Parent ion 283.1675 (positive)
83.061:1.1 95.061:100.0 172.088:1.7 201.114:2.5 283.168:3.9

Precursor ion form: [M+H]+
Chemical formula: C15H18N6
Interpreted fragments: 95.061 C5H7N2+
How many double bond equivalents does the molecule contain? 10
Structure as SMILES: c1ncn(C)c1CN1CCN(c2ccc(C#N)cn2)CC1
Instrument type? Bruker timsTOF Pro 2
Collision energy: 20 eV
CCS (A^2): 178.3
